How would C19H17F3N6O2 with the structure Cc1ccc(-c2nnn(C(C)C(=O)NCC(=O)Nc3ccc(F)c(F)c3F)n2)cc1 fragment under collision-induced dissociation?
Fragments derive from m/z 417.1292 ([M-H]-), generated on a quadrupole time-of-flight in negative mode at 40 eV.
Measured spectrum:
(131.061,54%)
(132.082,55%)
(146.023,54%)
(154.011,100%)
(159.068,34%)
(167.019,35%)
(172.001,18%)
(183.038,27%)
(186.017,29%)
(193.022,28%)
(213.028,17%)
(285.085,24%)
Ion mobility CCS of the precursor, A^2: 197.2
